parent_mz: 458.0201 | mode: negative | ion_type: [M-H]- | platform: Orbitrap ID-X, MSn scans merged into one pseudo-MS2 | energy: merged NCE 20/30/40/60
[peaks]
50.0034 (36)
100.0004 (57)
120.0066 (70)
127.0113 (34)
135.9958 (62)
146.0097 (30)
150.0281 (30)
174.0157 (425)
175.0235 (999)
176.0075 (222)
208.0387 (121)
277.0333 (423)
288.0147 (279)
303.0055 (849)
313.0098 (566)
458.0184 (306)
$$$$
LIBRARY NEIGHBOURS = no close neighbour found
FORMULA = C18H11Cl2F4N5O
GROUPS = amide; aniline nitrogen; guanidine; benzene ring; pyrazole; trifluoromethyl; aryl fluoride
SMILES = O=C(NC(=Nc1cc(C(F)(F)F)[nH]n1)Nc1cc(F)cc(Cl)c1)c1cccc(Cl)c1
NAME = Parimifasor
